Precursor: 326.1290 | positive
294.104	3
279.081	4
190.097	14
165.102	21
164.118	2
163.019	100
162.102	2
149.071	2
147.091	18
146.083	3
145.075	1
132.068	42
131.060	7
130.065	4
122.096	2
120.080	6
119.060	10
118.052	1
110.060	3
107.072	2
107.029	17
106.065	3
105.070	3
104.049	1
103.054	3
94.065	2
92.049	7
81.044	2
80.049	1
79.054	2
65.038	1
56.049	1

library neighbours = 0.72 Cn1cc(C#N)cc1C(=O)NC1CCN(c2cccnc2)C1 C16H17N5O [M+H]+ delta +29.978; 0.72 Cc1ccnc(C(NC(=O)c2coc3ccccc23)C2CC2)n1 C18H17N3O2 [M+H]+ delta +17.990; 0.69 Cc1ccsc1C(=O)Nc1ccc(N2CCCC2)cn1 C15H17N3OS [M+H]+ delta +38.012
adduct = [M+H]+
neutral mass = 325.1227
candidate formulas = C10H20FN5O4S (-0.9 ppm), C8H14F3N9O2 (-1.6 ppm), C14H25Cl2NO3 (+1.8 ppm), C18H16FN3O2 (-2.9 ppm), C20H20ClNO (-5.0 ppm); 25 CHNOPSFCl formulas within 5 ppm
formula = C18H16FN3O2
fragments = 190.097 C10H12N3O+, 163.019 C9H4FO2+, 147.091 C9H11N2+, 132.068 C8H8N2+, 131.060 C8H7N2+, 119.060 C7H7N2+, 107.029 C7H4F+, 92.049 C6H6N+
groups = amide; benzene ring; furan; pyrimidine; aryl fluoride
smiles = CCc1cc(C2CC2)nc(NC(=O)c2cc3cc(F)ccc3o2)n1
name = N-(4-Cyclopropyl-6-ethylpyrimidin-2-yl)-5-fluorobenzofuran-2-carboxamide
instrument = Orbitrap ID-X
collision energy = 60% (normalized)
